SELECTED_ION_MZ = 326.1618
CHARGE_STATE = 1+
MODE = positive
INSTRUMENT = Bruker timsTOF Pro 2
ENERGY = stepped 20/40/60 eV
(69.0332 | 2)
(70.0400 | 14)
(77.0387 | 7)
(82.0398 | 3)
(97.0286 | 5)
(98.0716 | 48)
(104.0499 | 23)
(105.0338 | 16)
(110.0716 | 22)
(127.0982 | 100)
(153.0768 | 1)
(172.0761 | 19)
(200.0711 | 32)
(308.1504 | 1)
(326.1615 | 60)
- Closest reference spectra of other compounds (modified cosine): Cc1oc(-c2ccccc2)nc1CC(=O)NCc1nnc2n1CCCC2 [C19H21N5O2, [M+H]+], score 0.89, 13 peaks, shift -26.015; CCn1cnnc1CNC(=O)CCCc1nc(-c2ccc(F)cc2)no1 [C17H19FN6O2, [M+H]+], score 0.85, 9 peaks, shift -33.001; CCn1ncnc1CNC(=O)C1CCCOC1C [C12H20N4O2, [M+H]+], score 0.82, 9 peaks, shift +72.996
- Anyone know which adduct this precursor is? [M+H]+
- Mass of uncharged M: 325.1539
- Possible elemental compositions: C17H19N5O2 (+2.0 ppm), C13H24FNO7 (+2.6 ppm), C11H21F2N5O4 (-5.0 ppm), C14H23N5O2S (-8.4 ppm); 31 CHNOPSFCl formulas within 10 ppm
- Elemental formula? C17H19N5O2
- MS2 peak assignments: 200.0711 C12H10NO2+; 172.0761 C11H10NO+; 127.0982 C5H11N4+; 110.0716 C5H8N3+; 98.0716 C4H8N3+; 82.0398 C3H4N3+; 77.0387 C6H5+; 70.0400 C2H4N3+
- SMILES: CCn1cnnc1CNC(=O)Cc1nc(-c2ccccc2)oc1C
